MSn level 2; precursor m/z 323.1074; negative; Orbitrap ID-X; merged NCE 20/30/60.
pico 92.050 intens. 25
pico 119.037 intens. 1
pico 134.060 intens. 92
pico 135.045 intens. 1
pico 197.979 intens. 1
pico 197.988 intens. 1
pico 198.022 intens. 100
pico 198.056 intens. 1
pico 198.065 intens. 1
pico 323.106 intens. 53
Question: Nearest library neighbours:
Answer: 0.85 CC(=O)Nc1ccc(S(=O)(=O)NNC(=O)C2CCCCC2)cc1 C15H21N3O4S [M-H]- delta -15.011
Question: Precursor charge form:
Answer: [M-H]-
Question: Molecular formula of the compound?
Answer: C15H20N2O4S
Question: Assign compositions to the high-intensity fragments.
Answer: 198.022 C8H8NO3S-
Question: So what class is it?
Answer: Organooxygen compounds / Carbonyl compounds
Question: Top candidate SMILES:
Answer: CC(=O)c1ccc(S(=O)(=O)NC(=O)NC2CCCCC2)cc1
Question: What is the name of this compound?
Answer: acetohexamide
